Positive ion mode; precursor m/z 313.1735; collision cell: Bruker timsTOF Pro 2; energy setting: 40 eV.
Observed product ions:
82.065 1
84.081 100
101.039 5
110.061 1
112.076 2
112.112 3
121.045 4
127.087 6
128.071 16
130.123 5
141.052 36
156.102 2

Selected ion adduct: [M+H]+
Neutral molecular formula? C16H22F2N2O2
How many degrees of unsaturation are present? 6
Can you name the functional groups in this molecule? urea, benzene ring, piperidine, aryl fluoride
Structure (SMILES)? CCOC1CCCN(C(=O)NC(C)c2ccc(F)c(F)c2)C1
Assigned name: N-[1-(3,4-difluorophenyl)ethyl]-3-ethoxypiperidine-1-carboxamide
